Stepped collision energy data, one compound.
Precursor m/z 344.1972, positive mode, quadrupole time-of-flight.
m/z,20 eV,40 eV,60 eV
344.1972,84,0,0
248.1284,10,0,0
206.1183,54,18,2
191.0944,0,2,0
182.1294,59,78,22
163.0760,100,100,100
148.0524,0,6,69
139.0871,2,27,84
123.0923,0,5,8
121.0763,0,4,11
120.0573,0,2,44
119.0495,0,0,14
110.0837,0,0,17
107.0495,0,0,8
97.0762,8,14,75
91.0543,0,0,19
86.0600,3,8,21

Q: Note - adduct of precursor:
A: [M+H]+
Q: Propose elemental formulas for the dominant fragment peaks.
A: 248.1284 C14H18NO3+; 206.1183 C12H16NO2+; 182.1294 C9H16N3O+; 163.0760 C10H11O2+; 148.0524 C7H6N3O+; 139.0871 C7H11N2O+; 121.0763 C7H9N2+; 120.0573 C6H6N3+
Q: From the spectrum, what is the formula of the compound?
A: C19H25N3O3
Q: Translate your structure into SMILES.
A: Cc1[nH]nc(C)c1C1COCCN1C(=O)c1ccc(C(C)C)cc1O
